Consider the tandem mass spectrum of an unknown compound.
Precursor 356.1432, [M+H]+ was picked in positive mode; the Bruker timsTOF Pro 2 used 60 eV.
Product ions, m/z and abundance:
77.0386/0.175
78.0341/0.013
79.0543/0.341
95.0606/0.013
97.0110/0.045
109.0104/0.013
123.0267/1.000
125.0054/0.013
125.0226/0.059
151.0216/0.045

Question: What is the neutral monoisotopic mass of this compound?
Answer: 355.1354
Question: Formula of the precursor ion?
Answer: C19H22N3O2S+
Question: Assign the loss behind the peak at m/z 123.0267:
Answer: C12H15N3O2
Question: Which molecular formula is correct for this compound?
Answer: C19H21N3O2S
Question: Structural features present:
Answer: amide; pyridine; piperidine; thiophene
Question: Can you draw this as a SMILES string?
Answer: O=C(Nc1ccccn1)C1CCN(C(=O)c2sccc2C2CC2)CC1
